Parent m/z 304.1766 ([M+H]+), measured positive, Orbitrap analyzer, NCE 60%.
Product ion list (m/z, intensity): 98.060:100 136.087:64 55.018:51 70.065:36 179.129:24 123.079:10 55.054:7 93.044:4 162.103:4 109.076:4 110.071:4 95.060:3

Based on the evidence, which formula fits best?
C15H21N5O2
Structure, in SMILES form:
Cc1nccc(N2CCN(C(=O)C3CCCC(=O)N3)CC2)n1
